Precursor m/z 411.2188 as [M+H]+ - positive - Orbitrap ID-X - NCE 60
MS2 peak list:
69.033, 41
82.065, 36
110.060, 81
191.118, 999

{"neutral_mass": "410.2118", "formula": "C23H27FN4O2", "class": "Organoheterocyclic compounds / Pyridopyrimidines", "groups": "tertiary amine, benzene ring, piperidine, pyrimidine, aryl fluoride", "smiles": "n1oc2cc(F)ccc2c1C1CCN(CCc2c(C)nc3n(c2=O)CCCC3)CC1", "name": "risperidone"}
